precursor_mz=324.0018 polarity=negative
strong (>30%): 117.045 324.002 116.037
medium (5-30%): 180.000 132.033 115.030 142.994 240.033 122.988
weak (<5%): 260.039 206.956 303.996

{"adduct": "[M-H]-", "candidate_formulas": "C13H9ClFN3O2S (+0.8 ppm), C12H8ClN3O6 (-3.3 ppm), C14H10ClFNO3P (+6.1 ppm); 86 CHNOPSFCl formulas within 10 ppm", "formula": "C13H9ClFN3O2S", "groups": "aniline nitrogen, sulfonamide, benzene ring, pyridine, aryl fluoride, aryl chloride", "smiles": "O=S(=O)(Nc1ccc(Cl)cc1F)c1c[nH]c2ncccc12", "instrument": "Bruker timsTOF Pro 2", "collision_energy": "20/40/60 eV combined", "ccs": "174.2"}
